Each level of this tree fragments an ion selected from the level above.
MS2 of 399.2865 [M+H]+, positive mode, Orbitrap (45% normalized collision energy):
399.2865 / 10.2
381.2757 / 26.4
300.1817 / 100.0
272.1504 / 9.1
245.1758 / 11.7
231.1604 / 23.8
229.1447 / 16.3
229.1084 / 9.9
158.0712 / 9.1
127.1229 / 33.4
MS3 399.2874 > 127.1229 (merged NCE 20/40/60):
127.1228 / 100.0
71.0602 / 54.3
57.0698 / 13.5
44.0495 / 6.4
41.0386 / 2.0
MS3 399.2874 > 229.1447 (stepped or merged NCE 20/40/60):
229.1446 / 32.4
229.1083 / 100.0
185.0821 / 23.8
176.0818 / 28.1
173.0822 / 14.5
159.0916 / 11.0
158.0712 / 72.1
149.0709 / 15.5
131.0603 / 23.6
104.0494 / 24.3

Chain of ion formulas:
C22H35N6O+ -(C15H20N4O)-> C7H15N2+
C22H35N6O+ -(C9H18N2O)-> C13H17N4+
Suggest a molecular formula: C22H34N6O. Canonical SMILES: CCN(CC)c1nc(C(=O)N2CCN(CC(C)C)CC2)nc2nc(C)cc(C)c12. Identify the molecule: N,N-DIETHYL-5,7-DIMETHYL-2-[4-(2-METHYLPROPYL)PIPERAZINE-1-CARBONYL]PYRIDO[2,3-D]PYRIMIDIN-4-AMINE.
